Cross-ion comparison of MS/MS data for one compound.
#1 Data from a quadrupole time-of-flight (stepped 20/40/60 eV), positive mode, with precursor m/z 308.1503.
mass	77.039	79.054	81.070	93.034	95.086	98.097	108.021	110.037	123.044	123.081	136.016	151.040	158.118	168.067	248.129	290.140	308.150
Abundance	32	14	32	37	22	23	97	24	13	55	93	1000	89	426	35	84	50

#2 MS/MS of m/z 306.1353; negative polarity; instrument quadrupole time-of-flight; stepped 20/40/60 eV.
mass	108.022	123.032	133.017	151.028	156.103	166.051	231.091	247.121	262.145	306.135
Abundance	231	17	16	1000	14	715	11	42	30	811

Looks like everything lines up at 307.1430 from 308.1503 as [M+H]+, 307.1426 from 306.1353 as [M-H]- neutral.
formula	C16H21NO5
fragments	from the [M-H]- precursor, 247.121 C14H17NO3-; 166.051 C8H8NO3-; 151.028 C7H5NO3-; 108.022 C6H4O2-
smiles	COc1cccc(C(=O)NC2(CC(=O)O)CCCCC2)c1O
name	2-[1-(2-hydroxy-3-methoxybenzamido)cyclohexyl]acetic acid
